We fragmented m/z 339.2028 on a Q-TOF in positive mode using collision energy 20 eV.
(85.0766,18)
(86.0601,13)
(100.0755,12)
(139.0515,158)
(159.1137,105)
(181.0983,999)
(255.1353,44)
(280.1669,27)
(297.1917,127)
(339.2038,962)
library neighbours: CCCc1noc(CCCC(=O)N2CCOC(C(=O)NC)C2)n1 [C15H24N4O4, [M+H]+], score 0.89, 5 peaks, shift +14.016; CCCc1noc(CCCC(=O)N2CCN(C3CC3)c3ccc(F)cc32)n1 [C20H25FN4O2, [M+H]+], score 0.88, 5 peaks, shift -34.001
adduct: [M+H]+
formula: C16H26N4O4
fragments: 297.1917 C14H25N4O3+; 181.0983 C9H13N2O2+; 139.0515 C6H7N2O2+
smiles: CCCc1noc(CCCC(=O)N2CCOC(CNC(C)=O)C2)n1
name: N-({4-[4-(3-propyl-1,2,4-oxadiazol-5-yl)butanoyl]morpholin-2-yl}methyl)acetamide
